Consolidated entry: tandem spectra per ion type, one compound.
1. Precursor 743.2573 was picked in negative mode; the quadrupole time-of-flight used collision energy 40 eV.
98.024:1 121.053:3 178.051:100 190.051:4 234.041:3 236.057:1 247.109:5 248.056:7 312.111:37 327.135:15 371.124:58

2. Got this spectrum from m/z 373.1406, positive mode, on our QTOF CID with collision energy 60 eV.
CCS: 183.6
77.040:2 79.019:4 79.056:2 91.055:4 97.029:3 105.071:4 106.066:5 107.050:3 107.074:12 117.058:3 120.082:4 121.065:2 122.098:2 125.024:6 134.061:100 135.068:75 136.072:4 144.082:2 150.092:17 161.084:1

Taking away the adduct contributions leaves 372.1323 from 743.2573 as [2M-H]-, 372.1333 from 373.1406 as [M+H]+.
{"formula": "C19H20N2O6", "fragments": "from the [2M-H]- precursor, 371.124 C19H19N2O6-, 327.135 C18H19N2O4-, 247.109 C13H15N2O3-, 190.051 C10H8NO3-, 178.051 C9H8NO3-", "smiles": "COc1ccc(C)cc1N1CC(C(=O)NCc2ccc(C(=O)O)o2)CC1=O"}
